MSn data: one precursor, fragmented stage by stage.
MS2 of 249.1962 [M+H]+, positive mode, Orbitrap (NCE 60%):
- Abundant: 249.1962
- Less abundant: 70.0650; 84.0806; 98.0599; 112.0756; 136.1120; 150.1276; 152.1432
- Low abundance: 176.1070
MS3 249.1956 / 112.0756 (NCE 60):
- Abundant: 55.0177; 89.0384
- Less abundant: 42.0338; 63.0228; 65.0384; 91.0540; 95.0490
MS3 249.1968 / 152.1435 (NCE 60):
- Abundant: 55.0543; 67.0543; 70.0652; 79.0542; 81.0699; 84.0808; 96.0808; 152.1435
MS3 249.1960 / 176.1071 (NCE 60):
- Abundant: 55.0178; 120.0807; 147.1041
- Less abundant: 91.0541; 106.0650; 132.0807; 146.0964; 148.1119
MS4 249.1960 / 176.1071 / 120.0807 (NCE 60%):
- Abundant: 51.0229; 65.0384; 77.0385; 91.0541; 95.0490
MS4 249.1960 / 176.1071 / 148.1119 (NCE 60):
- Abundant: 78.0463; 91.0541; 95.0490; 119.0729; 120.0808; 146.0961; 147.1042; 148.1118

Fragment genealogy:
C15H25N2O+, minus C9H15N gives C6H10NO+
C15H25N2O+, minus C5H7NO gives C10H18N+
C15H25N2O+, minus C4H11N gives C11H14NO+, minus C3H4O gives C8H10N+
C15H25N2O+, minus C4H11N gives C11H14NO+, minus CO gives C10H14N+
{"formula": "C15H24N2O", "class": "Matrine alkaloids", "smiles": "O=C1CCCC2C3CCCN4CCCC(CN12)C34", "name": "Sophoridine"}
